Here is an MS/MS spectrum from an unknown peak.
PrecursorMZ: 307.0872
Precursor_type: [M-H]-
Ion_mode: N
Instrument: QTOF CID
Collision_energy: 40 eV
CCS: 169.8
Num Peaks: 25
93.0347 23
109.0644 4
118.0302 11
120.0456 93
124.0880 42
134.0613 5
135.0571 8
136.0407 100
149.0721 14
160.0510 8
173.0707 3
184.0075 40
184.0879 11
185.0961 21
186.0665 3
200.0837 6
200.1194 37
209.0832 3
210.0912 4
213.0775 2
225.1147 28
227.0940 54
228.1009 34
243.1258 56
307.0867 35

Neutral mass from [M-H]-: 307.0872 + 1.0073 = 308.0945 Da.
Considering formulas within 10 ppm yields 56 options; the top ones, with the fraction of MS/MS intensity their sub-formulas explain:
C13H16N4O3S +0.5 ppm, 100%
C10H17FN4O4S -3.2 ppm, 93%
C8H11F3N8O2 -4.0 ppm, 74%
C9H15F2N6O2P -5.6 ppm, 80%
C10H15ClF2N6O -6.2 ppm, 76%
Note: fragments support C13H16N4O3S best. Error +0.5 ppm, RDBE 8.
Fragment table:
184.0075 C7H6NO3S-, loss of C6H9N3
124.0880 C6H10N3-, loss of C7H5NO3S
120.0456 C7H6NO-, loss of C6H9N3O2S
118.0302 C7H4NO-, loss of C6H11N3O2S
Parts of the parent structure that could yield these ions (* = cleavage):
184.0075 *S(=O)(=O)c1ccc(C(N)=O)cc1
124.0880 *Nc1c(C)c(C)nn1C
120.0456 *c1ccc(C(N)=O)cc1
118.0302 *c1ccc(C(N)=O)cc1
We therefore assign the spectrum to Cc1nn(C)c(NS(=O)(=O)c2ccc(C(N)=O)cc2)c1C, a compound of formula C13H16N4O3S.
Isomeric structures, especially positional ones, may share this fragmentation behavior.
